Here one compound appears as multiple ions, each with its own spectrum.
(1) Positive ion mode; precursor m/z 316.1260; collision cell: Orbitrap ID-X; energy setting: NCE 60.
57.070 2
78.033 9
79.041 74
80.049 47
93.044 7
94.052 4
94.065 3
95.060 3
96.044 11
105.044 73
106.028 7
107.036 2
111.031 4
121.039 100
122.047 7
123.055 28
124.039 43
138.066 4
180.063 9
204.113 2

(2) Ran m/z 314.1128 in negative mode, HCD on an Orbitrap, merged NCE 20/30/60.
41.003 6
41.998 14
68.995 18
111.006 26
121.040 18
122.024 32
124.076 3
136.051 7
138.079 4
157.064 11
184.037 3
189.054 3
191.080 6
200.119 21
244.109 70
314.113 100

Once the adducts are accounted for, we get 315.1187 from 316.1260 as [M+H]+; 315.1201 from 314.1128 as [M-H]-.
Q: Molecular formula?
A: C14H16F3N3O2
Q: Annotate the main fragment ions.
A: from the [M-H]- precursor, 244.109 C13H14N3O2-; 200.119 C12H14N3-; 121.040 C6H5N2O-; 111.006 C3H2F3O-; 68.995 CF3-
Q: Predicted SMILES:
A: CC(C)CC1=NN(C(=O)c2ccncc2)C(O)(C(F)(F)F)C1
